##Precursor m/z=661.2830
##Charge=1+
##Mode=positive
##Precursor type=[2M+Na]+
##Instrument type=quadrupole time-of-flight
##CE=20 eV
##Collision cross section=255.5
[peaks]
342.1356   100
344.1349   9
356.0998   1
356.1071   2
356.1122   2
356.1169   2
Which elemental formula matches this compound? C15H21N5OS. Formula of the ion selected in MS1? C30H42N10NaO2S2+. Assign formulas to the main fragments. 342.1356 C15H21N5NaOS+. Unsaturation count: 8.
